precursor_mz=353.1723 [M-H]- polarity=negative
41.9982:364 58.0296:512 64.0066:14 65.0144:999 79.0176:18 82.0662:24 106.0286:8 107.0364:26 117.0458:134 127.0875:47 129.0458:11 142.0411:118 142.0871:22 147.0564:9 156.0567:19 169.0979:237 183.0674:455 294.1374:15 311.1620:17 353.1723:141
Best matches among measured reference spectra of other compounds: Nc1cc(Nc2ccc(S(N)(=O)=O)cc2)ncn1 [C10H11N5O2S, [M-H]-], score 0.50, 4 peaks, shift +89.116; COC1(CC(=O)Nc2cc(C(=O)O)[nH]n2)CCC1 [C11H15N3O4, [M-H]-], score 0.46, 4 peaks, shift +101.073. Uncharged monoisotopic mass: 354.1804. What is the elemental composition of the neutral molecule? C18H22N6O2. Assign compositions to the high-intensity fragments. 142.0411 C8H4N3-; 117.0458 C7H5N2-; 65.0144 C3HN2-; 58.0296 C2H4NO-; 41.9982 CNO-. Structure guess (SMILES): CC(=O)NC(CC(C)C)c1nc(Cc2nncn2-c2ccccc2)no1. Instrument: Orbitrap ID-X, MSn scans merged into one pseudo-MS2. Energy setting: merged NCE 15/20/40/60.
